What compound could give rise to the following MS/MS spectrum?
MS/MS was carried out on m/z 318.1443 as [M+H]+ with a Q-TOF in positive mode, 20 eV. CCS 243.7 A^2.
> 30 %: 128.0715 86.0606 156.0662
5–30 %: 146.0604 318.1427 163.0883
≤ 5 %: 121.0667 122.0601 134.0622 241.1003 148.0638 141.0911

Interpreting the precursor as [M+H]+ gives M = 318.1443 - 1.0073, i.e. 317.1370 Da.
Formula: C16H19N3O4, -1.7 ppm, RDBE 9 (one of 40 candidates at 10 ppm).
The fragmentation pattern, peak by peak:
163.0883 C9H11N2O+, loss of C7H9NO3
128.0715 C6H10NO2+, loss of C10H10N2O2
121.0667 C8H9O+, loss of C8H11N3O3
86.0606 C4H8NO+, loss of C12H12N2O3
Fragment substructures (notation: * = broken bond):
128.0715 *C1CC(O)CN1C(C)=O
121.0667 *COc1ccccc1C
86.0606 *C1CC(O)CN1*
Verdict: CC(=O)N1CC(O)CC1c1nc(COc2ccccc2C)no1 (formula C16H19N3O4).
